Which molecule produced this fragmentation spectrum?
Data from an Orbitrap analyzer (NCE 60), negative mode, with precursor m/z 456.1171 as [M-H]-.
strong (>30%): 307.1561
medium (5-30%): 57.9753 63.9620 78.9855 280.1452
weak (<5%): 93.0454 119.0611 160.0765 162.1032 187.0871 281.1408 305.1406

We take [M-H]-, so the intact neutral weighs 456.1171 + 1.0073 = 457.1244 Da.
Of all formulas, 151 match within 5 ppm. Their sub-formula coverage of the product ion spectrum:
C12H25FN9O3PS2 +0.1 ppm, 100%
C15H22F3N5O6S +0.2 ppm, 100%
C21H23N5O3S2 +0.3 ppm, 100%
Result: C21H23N5O3S2 (+0.3 ppm, RDBE 13). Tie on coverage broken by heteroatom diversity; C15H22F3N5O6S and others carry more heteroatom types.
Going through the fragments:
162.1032 C9H12N3-, loss of C12H10N2O3S2
78.9855 CH3O2S-, loss of C20H19N5OS
63.9620 O2S-, loss of C21H22N5OS
57.9753 CNS-, loss of C20H22N4O3S
Our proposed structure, O=C(c1ccc(NC2=NC3CS(=O)(=O)CC3S2)cc1)N1CCN(c2ccccn2)CC1, matches the formula C21H23N5O3S2.
